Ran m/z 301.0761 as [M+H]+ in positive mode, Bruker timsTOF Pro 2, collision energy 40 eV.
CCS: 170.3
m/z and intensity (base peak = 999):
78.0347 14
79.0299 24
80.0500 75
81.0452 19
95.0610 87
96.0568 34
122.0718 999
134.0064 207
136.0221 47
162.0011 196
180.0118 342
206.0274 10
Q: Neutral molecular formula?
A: C14H12N4O2S
Q: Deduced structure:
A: O=C(OCCNc1ncccn1)c1cnc2ccsc2c1
